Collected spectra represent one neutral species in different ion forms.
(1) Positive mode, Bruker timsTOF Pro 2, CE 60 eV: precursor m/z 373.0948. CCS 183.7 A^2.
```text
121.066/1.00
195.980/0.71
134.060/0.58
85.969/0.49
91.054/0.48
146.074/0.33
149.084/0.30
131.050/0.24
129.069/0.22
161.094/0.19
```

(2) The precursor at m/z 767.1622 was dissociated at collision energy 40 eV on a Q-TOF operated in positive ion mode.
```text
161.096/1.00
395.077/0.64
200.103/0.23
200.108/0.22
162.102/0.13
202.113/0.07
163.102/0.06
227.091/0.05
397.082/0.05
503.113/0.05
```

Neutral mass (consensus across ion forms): 372.0875 from 373.0948 as [M+H]+, 372.0865 from 767.1622 as [2M+Na]+
{"formula": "C15H15F3N4O2S", "fragments": "from the [M+H]+ precursor, 195.980 C4HF3N3OS+, 134.060 C8H8NO+, 131.050 C9H7O+, 129.069 C10H9+, 91.054 C7H7+", "smiles": "c1(C(NC(=O)Nc2nnc(C(F)(F)F)s2)C2CC2)ccc(OC)cc1", "name": "1-[cyclopropyl(4-methoxyphenyl)methyl]-3-[5-(trifluoromethyl)-1,3,4-thiadiazol-2-yl]urea"}
